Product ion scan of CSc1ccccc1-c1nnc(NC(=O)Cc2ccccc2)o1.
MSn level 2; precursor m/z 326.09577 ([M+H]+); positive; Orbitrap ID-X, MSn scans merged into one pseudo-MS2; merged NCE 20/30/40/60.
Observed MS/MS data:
{(65.03849 6), (69.98707 7), (90.03373 6), (91.05400 27) = C7H7+, (96.00273 26), (118.05247 8) = C7H6N2+, (123.01363 15), (123.02618 16) = C7H7S+, (134.00583 11), (149.02926 5), (150.02456 25) = C7H6N2S+, (150.03711 35), (151.00857 88), (166.03215 77), (208.05410 100) = C9H10N3OS+, (326.09650 7) = C17H16N3O2S+}
